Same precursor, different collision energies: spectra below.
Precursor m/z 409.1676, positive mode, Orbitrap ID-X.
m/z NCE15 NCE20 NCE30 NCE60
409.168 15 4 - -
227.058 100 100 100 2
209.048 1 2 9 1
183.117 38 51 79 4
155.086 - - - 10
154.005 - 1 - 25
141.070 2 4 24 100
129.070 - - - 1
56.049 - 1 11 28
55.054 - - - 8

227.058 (C10H12ClN2O2+) dominates at low energy and 141.070 (C11H9+) at high energy.
{"adduct": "[M+H]+", "fragments": "227.058 C10H12ClN2O2+; 183.117 C14H15+; 154.005 C7H5ClNO+; 141.070 C11H9+; 56.049 C3H6N+", "formula": "C24H25ClN2O2", "class": "Naphthalenes", "smiles": "CC(C)(Cc1ccc2ccccc2c1)NCC(O)COc1cccc(Cl)c1C#N"}
